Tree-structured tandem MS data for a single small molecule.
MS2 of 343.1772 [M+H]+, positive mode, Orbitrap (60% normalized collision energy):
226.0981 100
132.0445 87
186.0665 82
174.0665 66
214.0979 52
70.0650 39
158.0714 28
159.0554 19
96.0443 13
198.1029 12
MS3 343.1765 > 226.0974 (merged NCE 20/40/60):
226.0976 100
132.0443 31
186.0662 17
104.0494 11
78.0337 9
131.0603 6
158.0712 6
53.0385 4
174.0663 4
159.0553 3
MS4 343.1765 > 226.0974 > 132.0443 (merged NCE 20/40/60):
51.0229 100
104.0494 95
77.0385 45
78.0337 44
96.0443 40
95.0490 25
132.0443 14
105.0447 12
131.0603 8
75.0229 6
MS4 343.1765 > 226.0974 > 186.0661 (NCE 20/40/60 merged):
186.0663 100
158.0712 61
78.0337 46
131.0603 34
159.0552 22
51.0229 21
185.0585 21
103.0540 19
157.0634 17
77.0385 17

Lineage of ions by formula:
C18H23N4O3+ -(C5H11NO2)-> C13H12N3O+ -(C5H6N2)-> C8H6NO+
C18H23N4O3+ -(C5H11NO2)-> C13H12N3O+ -(C3H4)-> C10H8N3O+
- So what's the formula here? C18H22N4O3
- Write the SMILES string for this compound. CC(C)(C)OC(=O)N1CC(Cn2nc(-c3cccnc3)ccc2=O)C1
